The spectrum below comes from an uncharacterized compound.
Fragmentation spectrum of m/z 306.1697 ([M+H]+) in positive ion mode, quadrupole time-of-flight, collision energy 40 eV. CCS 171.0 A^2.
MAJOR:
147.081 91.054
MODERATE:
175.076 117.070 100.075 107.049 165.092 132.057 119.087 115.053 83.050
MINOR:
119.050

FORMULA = C17H23NO4
GROUPS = ester; amide; methoxy; benzene ring
SMILES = COC(=O)CC(C)(NC(=O)C1CC1C)c1cccc(OC)c1
